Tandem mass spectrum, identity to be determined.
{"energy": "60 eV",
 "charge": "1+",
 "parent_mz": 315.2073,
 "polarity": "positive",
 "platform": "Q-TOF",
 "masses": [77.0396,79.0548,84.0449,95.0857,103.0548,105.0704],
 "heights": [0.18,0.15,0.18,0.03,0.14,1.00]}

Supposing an [M+H]+ ion, M works out to 315.2073 - 1.0073 = 314.2000 Da.
Of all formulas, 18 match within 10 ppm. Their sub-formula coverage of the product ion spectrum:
C12H26N8S -0.3 ppm, 100%
C16H27FN2O3 -1.7 ppm, 100%
C19H26N2O2 +1.9 ppm, 100%
C12H23FN8O +6.8 ppm, 100%
C14H24F2N6 -9.6 ppm, 100%
Tie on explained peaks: C19H26N2O2 vs C12H26N8S. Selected C19H26N2O2 at +1.9 ppm, RDBE 8.
Can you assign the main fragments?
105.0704 C8H9+, loss of C11H18N2O2
103.0548 C8H7+, loss of C11H20N2O2
84.0449 C4H6NO+, loss of C15H21NO
79.0548 C6H7+, loss of C13H20N2O2
77.0396 C6H5+, loss of C13H22N2O2; phenyl
Annotation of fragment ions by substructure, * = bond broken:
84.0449 *C1CCC(=O)N1
77.0396 *c1ccccc1*
This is N-{[1-(2-methylphenyl)cyclohexyl]methyl}-5-oxopyrrolidine-2-carboxamide (C19H26N2O2): Cc1ccccc1C1(CNC(=O)C2CCC(=O)N2)CCCCC1
